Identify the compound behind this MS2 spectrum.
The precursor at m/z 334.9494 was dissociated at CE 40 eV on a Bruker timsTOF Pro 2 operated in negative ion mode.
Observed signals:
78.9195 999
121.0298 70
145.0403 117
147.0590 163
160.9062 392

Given [M-H]-, one obtains M = 334.9494 + 1.0073 = 335.9567 Da.
Allowing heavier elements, C13H9BrN2O2S fits at -0.4 ppm (RDBE 10).
Explaining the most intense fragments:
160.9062 C4H2BrS-, loss of C9H6N2O2
145.0403 C8H5N2O-, loss of C5H3BrOS
78.9195 Br-, loss of C13H8N2O2S; bromide
Fragment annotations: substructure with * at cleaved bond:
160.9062 *c1ccc(Br)s1
145.0403 *N1CC(=O)Nc2ccccc21
So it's Brc1ccc(C(=O)N2CC(=O)Nc3ccccc32)s1, which fits C13H9BrN2O2S.
